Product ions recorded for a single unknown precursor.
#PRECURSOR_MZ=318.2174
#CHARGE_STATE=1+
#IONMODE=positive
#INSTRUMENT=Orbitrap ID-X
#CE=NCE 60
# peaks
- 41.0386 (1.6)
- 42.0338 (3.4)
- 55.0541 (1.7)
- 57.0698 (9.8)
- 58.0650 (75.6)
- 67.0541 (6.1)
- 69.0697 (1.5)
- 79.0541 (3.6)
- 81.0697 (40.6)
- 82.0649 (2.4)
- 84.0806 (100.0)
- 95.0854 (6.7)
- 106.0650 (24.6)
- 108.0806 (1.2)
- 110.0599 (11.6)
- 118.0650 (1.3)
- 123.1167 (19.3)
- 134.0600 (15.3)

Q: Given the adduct [M+H]+, what is the neutral mass? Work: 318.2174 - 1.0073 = 317.2101 Da.
The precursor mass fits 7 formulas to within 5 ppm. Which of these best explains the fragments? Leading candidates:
C18H27N3O2 -0.6 ppm, 100%
C13H28ClN7 +2.1 ppm, 84%
C11H27N9S -2.8 ppm, 91%
C11H24FN9O +4.2 ppm, 95%
C15H28FN3O3 -4.2 ppm, 87%
C18H27N3O2 (-0.6 ppm, RDBE 7) gives the best fit to the product ions.
Interpreting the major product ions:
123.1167 C9H15+, loss of C9H13N3O2
106.0650 C7H8N+, loss of C11H20N2O2
84.0806 C5H10N+, loss of C13H18N2O2; tetrahydropyridinium (piperidine type)
81.0697 C6H9+, loss of C12H19N3O2
58.0650 C3H8N+, loss of C15H20N2O2
Fragment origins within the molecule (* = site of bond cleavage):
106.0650 *Nc1ccc(C)cc1
The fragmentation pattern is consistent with Cc1ccc(NC(=O)C(=O)NC2CC(C)(C)NC(C)(C)C2)cc1, formula C18H27N3O2.
